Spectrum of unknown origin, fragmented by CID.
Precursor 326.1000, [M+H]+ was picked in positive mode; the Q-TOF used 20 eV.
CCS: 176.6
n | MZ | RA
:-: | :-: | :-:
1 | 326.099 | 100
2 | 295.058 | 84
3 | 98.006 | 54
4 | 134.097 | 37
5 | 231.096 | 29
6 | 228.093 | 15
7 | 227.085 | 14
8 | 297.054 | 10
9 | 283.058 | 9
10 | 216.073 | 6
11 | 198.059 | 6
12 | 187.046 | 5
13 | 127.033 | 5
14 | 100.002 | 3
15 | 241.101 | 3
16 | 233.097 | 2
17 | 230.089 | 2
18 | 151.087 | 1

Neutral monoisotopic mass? 325.0919. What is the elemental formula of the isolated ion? C14H20N3O2S2+. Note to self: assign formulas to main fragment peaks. 295.058 C13H15N2O2S2+; 134.097 C9H12N+; 98.006 C4H4NS+. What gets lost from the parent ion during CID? CH5N (methylamine) to 295.058. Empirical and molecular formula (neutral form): C14H19N3O2S2. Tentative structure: Cc1ccc(S(=O)(=O)N(C)Cc2nccs2)cc1N(C)C.
